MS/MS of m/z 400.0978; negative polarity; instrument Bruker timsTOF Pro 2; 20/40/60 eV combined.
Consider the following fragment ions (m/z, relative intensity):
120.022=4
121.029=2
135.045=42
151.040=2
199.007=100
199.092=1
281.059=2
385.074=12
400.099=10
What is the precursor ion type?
[M-H]-
Which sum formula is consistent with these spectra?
C19H19N3O5S
Report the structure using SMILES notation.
COC(=O)c1cccc(S(=O)(=O)Nc2c(C)n(C)n(-c3ccccc3)c2=O)c1
